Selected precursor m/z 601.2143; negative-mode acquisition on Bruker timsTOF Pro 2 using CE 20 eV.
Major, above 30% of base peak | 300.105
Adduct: [2M-H]-
Formula: C17H16FNO3
